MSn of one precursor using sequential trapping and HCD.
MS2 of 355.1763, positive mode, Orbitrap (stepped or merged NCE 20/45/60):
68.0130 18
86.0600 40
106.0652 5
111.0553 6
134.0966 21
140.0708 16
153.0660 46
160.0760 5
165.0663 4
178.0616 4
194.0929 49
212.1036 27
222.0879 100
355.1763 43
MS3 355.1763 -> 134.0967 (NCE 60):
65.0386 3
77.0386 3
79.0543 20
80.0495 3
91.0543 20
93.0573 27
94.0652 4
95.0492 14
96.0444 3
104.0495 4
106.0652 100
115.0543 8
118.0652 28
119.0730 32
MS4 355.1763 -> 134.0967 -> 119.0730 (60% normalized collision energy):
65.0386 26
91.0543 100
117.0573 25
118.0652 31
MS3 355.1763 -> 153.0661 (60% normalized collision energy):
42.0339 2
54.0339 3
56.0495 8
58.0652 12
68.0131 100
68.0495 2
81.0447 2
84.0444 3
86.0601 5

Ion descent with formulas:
C19H23N4O3+ -(C10H11N3O3)-> C9H12N+ -(CH3)-> C8H9N+
1. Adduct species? [M+H]+
2. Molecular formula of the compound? C19H22N4O3
3. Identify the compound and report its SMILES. CC1Cc2ccccc2N1C(=O)Cc1nc(=O)cc(N2CCOCC2)[nH]1
